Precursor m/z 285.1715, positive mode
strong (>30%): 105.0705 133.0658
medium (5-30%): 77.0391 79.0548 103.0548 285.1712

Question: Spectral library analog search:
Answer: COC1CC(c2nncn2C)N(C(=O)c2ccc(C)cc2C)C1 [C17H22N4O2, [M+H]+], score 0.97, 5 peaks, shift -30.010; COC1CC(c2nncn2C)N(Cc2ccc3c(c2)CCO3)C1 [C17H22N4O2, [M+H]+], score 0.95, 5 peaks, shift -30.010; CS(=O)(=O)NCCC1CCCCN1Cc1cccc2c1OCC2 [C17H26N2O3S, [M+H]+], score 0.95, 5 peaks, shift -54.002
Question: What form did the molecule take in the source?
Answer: [M+H]+
Question: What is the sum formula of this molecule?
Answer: C16H20N4O
Question: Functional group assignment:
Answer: amide, benzene ring, piperidine
Question: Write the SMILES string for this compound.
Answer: Cc1ccc(C(=O)N2CCCCC2c2nc[nH]n2)c(C)c1
Question: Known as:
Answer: 1-(2,4-dimethylbenzoyl)-2-(1H-1,2,4-triazol-3-yl)piperidine
Question: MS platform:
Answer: Bruker timsTOF Pro 2
Question: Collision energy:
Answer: 20/40/60 eV combined
Question: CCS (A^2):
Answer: 165.4
